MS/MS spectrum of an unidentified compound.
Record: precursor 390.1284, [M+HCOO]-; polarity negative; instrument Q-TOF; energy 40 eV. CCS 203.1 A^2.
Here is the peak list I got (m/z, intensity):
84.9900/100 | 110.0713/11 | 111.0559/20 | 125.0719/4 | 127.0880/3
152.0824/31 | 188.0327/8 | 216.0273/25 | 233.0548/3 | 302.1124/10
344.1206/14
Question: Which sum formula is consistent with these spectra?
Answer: C15H18F3N3O3
Question: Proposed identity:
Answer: 3-[(3R)-1-acetylpyrrolidin-3-yl]-1-{[3-(trifluoromethoxy)phenyl]methyl}urea
Question: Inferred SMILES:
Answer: CC(=O)N1CCC(NC(=O)NCc2cccc(OC(F)(F)F)c2)C1
